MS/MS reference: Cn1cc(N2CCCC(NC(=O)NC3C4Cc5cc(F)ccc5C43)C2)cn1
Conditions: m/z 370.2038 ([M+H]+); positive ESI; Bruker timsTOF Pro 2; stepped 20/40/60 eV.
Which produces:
95.0615|3.3
108.0567|15.9
110.0723|2.1
122.0737|2.7
127.0550|2.7
136.0879|12.3
146.0535|3.3
147.0630|8.9
164.1193|100.0
181.1454|33.1
207.1250|33.3
370.2041|54.3
Ion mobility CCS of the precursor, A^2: 194.9
